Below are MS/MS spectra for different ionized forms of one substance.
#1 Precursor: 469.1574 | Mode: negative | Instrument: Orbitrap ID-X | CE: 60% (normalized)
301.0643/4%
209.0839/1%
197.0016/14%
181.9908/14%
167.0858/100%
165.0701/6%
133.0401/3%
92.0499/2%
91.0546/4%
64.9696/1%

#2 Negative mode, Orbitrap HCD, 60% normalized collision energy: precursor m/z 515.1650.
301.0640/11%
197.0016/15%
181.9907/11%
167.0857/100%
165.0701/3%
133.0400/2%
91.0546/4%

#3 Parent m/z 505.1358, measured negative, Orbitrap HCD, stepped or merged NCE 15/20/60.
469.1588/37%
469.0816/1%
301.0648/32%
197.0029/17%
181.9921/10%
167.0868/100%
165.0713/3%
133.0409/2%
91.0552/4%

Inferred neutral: 470.1647 from 469.1574 as [M-H]-; 470.1668 from 515.1650 as [M+HCOO]-; 470.1664 from 505.1358 as [M+Cl]-
{"formula": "C28H26N2O3S", "fragments": "from the [M-H]- precursor, 301.0643 C15H13N2O3S-; 197.0016 C7H5N2O3S-; 181.9908 C7H4NO3S-; 91.0546 C7H7-", "smiles": "O=C(Nc1ccc(S(=O)(=O)NCCc2ccccc2)cc1)C(c1ccccc1)c1ccccc1"}
